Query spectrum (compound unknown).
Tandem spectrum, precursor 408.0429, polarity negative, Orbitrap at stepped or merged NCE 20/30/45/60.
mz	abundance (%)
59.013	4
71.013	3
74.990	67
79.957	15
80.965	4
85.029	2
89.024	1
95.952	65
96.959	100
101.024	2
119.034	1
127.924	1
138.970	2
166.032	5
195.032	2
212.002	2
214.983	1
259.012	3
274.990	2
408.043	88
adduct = [M-H]-
formula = C14H19NO9S2
np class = Amino acids and Peptides / Amino acid glycosides
groups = alcohol, thioether, benzene ring
name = Glucotropaeolin
smiles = O=S(=O)(O)ON=C(Cc1ccccc1)SC1OC(CO)C(O)C(O)C1O
